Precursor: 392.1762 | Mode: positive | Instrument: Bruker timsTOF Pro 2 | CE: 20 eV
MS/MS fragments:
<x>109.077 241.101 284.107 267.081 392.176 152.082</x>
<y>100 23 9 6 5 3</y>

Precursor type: [M+H]+
Loss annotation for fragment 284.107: C6H8N2
Predicted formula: C18H25N5O3S
double_bond_equivalents: 9
Substructure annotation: sulfonamide; urea; benzene ring; pyrazole
Which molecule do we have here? 5-(dimethylsulfamoyl)-N-[1-(1-methyl-1H-pyrazol-3-yl)ethyl]-1,2,3,4-tetrahydroisoquinoline-2-carboxamide
Q: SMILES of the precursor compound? CC(NC(=O)N1CCc2c(cccc2S(=O)(=O)N(C)C)C1)c1ccn(C)n1
